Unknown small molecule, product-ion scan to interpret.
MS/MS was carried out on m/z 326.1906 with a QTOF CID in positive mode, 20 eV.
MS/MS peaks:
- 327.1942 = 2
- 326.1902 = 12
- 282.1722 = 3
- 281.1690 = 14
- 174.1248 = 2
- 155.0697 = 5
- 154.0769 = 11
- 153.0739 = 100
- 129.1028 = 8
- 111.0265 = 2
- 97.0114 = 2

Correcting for [M+H]+, the parent compound comes out at 326.1906 - 1.0073 = 325.1833 Da.
26 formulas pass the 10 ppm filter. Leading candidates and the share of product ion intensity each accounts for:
C16H27N3O2S +2.8 ppm, 96%
C9H24FN9OS +7.6 ppm, 92%
C11H25F2N7S -8.3 ppm, 73%
C13H23N7O3 -9.0 ppm, 77%
C21H27NS -9.5 ppm, 70%
The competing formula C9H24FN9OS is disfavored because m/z 174.1248, explained by C16H27N3O2S as C7H16N3O2+, is not a subformula ion of it.
Consensus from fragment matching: C16H27N3O2S (+2.8 ppm error, RDBE 5).
MS2 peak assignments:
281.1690 C15H25N2OS+, loss of formamide (or NH3 + CO) (CH3NO)
155.0697 C6H9N3O2+, loss of C10H19S
153.0739 C9H13S+, loss of C7H15N3O2
129.1028 C6H13N2O+, loss of C10H15NOS
Which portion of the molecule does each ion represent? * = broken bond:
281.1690 *CN(CC(=O)NC(c1cccs1)C(C)(C)C)C(C)C
153.0739 *C(c1cccs1)C(C)(C)C
129.1028 *CN(CC(N)=O)C(C)C
These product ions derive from CC(C)N(CC(N)=O)CC(=O)NC(c1cccs1)C(C)(C)C, molecular formula C16H27N3O2S.
